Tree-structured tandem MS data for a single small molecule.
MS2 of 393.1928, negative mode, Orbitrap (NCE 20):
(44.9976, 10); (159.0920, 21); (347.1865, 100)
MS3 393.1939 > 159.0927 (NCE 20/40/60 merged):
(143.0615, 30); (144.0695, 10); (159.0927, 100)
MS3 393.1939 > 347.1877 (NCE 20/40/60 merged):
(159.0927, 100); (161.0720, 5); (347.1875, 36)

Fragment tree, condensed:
C22H25N4O3- -(C12H14N2O3)-> C10H11N2-
C22H25N4O3- -(CH2O2)-> C21H23N4O-
1. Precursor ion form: [M+HCOO]-
2. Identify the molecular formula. C21H24N4O
3. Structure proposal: Cc1ccc(NC(=O)N2CC(n3c(C(C)C)nc4ccccc43)C2)cc1
